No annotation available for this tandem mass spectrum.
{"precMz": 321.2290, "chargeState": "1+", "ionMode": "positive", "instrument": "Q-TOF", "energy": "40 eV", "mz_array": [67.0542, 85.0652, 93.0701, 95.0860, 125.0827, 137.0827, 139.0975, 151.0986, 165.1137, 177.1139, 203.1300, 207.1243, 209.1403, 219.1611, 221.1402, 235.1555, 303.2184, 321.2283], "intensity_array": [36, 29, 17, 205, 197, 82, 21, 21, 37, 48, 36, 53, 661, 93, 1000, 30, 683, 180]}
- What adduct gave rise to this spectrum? [M+H]+
- Composition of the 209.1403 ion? C10H17N4O+
- What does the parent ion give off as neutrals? H2O (water) to 303.2184
- What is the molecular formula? C17H28N4O2
- Anyone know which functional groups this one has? alcohol; aniline nitrogen; pyrimidine
- SMILES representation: CN(CC1CCCCC1O)c1nccc(NC2CCCOC2)n1
- Which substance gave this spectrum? 2-{[methyl({4-[(oxan-3-yl)amino]pyrimidin-2-yl})amino]methyl}cyclohexan-1-ol
